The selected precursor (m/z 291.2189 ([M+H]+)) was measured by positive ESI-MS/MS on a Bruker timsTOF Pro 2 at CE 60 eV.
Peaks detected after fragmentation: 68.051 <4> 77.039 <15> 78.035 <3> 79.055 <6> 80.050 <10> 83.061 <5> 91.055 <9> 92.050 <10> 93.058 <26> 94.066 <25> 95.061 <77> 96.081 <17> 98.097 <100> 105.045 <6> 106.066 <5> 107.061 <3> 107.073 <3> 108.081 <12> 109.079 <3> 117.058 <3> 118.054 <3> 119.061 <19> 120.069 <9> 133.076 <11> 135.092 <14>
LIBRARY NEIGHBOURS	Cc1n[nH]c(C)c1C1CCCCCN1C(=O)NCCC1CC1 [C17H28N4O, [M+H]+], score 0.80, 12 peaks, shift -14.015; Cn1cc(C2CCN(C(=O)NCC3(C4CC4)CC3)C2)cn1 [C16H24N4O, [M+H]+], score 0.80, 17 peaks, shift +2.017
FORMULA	C16H26N4O
SMILES	CC(=O)N1CCC(CN2CCCC2c2cnn(C)c2)CC1
NAME	1-(4-{[2-(1-methyl-1H-pyrazol-4-yl)pyrrolidin-1-yl]methyl}piperidin-1-yl)ethan-1-one
